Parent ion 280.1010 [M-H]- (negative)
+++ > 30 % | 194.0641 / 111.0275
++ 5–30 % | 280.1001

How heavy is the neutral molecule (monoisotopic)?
281.1086
Possible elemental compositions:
C12H21F2NS2 (-0.3 ppm), C14H19NO3S (-1.0 ppm), C12H18F3NOS (+7.7 ppm), C10H21ClN3O2P (+8.1 ppm), C12H16FN5S (-9.8 ppm); 22 CHNOPSFCl formulas within 10 ppm
State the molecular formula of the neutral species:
C14H19NO3S
Can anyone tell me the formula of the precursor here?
C14H18NO3S-
How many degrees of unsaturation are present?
6
Canonical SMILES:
C1(N(CC(C)C(=O)O)C(=O)c2sccc2CC)CC1
Instrument:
Bruker timsTOF Pro 2
Which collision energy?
20 eV
CCS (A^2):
175.6
